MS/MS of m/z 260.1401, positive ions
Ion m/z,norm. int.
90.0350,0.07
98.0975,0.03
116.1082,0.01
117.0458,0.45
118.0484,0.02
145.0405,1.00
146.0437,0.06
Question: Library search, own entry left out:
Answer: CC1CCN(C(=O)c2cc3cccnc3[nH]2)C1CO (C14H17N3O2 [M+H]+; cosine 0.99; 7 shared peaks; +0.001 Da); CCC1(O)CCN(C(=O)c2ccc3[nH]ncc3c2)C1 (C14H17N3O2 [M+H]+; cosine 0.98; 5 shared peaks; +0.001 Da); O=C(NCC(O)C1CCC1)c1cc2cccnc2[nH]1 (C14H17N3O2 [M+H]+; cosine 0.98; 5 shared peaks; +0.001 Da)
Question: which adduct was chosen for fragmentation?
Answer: [M+H]+
Question: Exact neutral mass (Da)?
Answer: 259.1321
Question: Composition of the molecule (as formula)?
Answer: C14H17N3O2
Question: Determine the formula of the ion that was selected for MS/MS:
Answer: C14H18N3O2+
Question: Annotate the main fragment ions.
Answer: 145.0405 C8H5N2O+; 117.0458 C7H5N2+; 98.0975 C6H12N+
Question: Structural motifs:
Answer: amide; alcohol; pyridine; piperidine
Question: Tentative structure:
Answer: CC1C(O)CCCN1C(=O)c1cc2cccnc2[nH]1
Question: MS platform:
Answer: Bruker timsTOF Pro 2
Question: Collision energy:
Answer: 40 eV
Question: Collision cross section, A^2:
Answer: 163.2
